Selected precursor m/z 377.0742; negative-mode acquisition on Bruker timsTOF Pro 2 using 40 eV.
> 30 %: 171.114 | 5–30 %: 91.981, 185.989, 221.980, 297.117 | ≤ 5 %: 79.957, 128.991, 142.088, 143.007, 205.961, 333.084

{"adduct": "[M-H]-", "neutral_mass": "378.0816", "formula": "C15H20ClFN2O4S", "fragments": "221.980 C7H6ClFNO2S-, 205.961 C7H4ClFO2S-, 171.114 C8H15N2O2-, 91.981 CH2NO2S-", "smiles": "O=S(=O)(Cc1ccc(F)c(Cl)c1)N1CCC(N(C)CC(=O)O)CC1", "name": "2-({1-[(3-chloro-4-fluorophenyl)methanesulfonyl]piperidin-4-yl}(methyl)amino)acetic acid"}
